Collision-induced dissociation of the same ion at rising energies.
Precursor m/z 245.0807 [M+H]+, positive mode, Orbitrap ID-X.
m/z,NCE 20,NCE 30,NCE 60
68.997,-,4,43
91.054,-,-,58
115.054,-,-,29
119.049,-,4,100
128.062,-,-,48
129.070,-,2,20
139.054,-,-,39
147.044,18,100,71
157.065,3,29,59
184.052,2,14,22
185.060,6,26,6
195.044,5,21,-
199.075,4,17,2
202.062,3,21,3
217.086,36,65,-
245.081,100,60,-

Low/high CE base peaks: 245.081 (C14H13O4+) / 119.049 (C8H7O+).
- Which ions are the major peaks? 217.086 C13H13O3+, 202.062 C12H10O3+, 199.075 C13H11O2+, 195.044 C13H7O2+, 185.060 C12H9O2+, 184.052 C12H8O2+, 119.049 C8H7O+, 91.054 C7H7+
- Molecular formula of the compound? C14H12O4
- Compound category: Phenylpropanoids and polyketides / Kavalactones
- Which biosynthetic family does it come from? Shikimates and Phenylpropanoids / Styrylpyrones
- Proposed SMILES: COc1cc(C=Cc2ccc(O)cc2)oc(=O)c1
- What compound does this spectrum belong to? 6-[2-(4-Hydroxyphenyl)ethenyl]-4-methoxypyran-2-one
